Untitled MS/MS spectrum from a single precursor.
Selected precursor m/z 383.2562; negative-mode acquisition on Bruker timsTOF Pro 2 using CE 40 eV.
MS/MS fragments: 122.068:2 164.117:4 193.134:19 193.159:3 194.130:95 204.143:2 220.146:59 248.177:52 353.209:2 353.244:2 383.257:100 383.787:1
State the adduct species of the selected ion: [M-H]-
Mass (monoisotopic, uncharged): 384.2638
Determine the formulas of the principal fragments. 248.177 C14H22N3O-, 220.146 C12H18N3O-, 194.130 C10H16N3O-, 193.134 C11H17N2O-
Top-ranked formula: C21H32N6O
What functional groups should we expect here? methoxy; piperidine; pyrimidine
SMILES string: CCc1cc(N2CCC(Nc3cc(COC)nc(C(C)(C)C)n3)CC2)ncn1
